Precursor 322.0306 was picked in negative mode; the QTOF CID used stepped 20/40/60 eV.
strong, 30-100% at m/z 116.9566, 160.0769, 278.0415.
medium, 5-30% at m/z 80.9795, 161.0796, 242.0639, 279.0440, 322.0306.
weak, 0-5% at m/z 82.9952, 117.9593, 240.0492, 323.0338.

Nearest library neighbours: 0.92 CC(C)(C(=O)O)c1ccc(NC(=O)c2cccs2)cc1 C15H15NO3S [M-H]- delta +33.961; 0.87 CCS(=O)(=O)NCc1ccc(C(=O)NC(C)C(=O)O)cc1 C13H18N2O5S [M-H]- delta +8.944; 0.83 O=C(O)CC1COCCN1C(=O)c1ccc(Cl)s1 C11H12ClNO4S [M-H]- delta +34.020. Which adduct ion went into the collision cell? [M-H]-. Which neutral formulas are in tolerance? C15H14ClNO3S (-1.3 ppm), C13H10F5NOS (-7.6 ppm), C11H14ClNO8 (-9.0 ppm); 88 CHNOPSFCl formulas within 10 ppm. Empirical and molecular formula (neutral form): C15H14ClNO3S. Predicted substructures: carboxylic acid; amide; benzene ring; thiophene; aryl chloride. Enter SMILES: CC(C)(C(=O)O)c1ccc(NC(=O)c2ccc(Cl)s2)cc1.
